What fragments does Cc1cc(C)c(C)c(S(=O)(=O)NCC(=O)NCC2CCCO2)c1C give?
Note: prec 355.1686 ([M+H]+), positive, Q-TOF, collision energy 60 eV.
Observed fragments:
m/z,Int.
77.039,19
79.054,17
91.054,51
105.070,100
115.055,25
117.070,36
118.078,32
133.102,91
